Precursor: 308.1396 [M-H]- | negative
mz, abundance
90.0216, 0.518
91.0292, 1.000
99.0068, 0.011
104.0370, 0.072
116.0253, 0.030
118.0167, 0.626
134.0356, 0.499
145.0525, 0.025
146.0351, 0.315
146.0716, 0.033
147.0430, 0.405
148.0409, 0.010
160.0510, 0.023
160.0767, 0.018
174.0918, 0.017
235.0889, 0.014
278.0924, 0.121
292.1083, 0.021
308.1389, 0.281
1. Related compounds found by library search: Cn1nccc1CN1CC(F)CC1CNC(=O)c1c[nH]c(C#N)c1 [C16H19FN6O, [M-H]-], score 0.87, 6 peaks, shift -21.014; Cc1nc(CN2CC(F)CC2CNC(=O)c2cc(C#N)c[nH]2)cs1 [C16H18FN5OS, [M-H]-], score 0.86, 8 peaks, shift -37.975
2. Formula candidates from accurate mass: C18H19N3O2 (-2.8 ppm), C12H24ClN3O4 (+4.3 ppm), C14H15N9 (+5.9 ppm), C15H20FN3O3 (-6.4 ppm), C13H25ClFN3S (+8.7 ppm); 24 CHNOPSFCl formulas within 10 ppm
3. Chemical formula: C18H19N3O2
4. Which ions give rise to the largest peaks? 146.0351 C7H4N3O-; 134.0356 C6H4N3O-; 118.0167 C6H2N2O-; 91.0292 C5H3N2-; 90.0216 C5H2N2-
5. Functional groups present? amide; methoxy; nitrile; benzene ring
6. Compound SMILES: N#Cc1c[nH]c(C(=O)N2CCc3ccc(OC)cc3C(C)C2)c1
7. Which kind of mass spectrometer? Bruker timsTOF Pro 2
8. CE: 40 eV
9. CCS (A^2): 188.1
